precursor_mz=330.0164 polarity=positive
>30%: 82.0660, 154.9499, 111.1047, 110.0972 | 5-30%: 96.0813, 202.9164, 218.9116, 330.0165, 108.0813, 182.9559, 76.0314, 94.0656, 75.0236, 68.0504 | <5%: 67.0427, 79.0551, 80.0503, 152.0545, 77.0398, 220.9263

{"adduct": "[M+H-H2O]+", "formula": "C13H18BrNO3S", "precursor_ion": "C13H17BrNO2S+", "smiles": "CC(C)(O)CN(C1CC1)S(=O)(=O)c1ccccc1Br", "instrument": "Bruker timsTOF Pro 2", "collision_energy": "20/40/60 eV combined", "ccs": "152.6"}
